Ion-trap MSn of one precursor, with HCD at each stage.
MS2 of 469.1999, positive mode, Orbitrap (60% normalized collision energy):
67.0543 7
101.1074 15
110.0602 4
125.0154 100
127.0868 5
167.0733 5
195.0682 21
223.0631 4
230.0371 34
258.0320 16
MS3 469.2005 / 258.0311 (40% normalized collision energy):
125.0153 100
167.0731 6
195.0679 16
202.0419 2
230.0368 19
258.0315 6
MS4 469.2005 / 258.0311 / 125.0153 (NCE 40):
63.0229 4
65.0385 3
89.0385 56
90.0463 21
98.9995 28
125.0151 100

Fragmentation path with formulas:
C25H30ClN4O3+, minus C11H21N3O gives C14H9ClNO2+, minus C7H3NO2 gives C7H6Cl+
Adduct: [M+H]+
Formula: C25H29ClN4O3
Smiles: CN1CCN(C(=O)C2CCN(C(=O)c3cc4occc4n3Cc3ccc(Cl)cc3)CC2)CC1
Name: 1-(1-{4-[(4-CHLOROPHENYL)METHYL]-4H-FURO[3,2-B]PYRROLE-5-CARBONYL}PIPERIDINE-4-CARBONYL)-4-METHYLPIPERAZINE
